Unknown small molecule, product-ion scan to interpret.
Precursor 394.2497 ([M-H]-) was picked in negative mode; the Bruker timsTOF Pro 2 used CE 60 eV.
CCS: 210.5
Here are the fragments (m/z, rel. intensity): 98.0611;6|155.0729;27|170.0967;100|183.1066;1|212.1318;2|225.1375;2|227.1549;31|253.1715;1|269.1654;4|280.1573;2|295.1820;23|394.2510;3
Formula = C24H33N3O2
Rdbe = 10
Smiles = CCc1cccc2c(C3CCN(C(=O)CC(C)N4CCCCC4=O)CC3)c[nH]c12
